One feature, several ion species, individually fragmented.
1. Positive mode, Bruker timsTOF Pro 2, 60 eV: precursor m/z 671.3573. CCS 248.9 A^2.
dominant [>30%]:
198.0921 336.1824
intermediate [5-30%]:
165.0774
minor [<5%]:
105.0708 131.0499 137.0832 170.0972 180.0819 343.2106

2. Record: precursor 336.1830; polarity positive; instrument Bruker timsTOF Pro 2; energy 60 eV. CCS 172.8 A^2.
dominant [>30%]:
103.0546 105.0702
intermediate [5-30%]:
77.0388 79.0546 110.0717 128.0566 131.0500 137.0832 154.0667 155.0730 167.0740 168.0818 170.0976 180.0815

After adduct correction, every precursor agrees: 335.1750 from 671.3573 as [2M+H]+; 335.1757 from 336.1830 as [M+H]+.
Predicted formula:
C19H21N5O
Give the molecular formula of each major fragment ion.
from the [2M+H]+ precursor, 336.1824 C19H22N5O+; 198.0921 C13H12NO+; 170.0972 C12H12N+; 165.0774 C7H9N4O+
Can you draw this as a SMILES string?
Cc1nnc2n1CCN(C(=O)c1cccn1CCc1ccccc1)C2
Exam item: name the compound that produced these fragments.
2-{3-methyl-5H,6H,7H,8H-[1,2,4]triazolo[4,3-a]pyrazine-7-carbonyl}-1-(2-phenylethyl)-1H-pyrrole
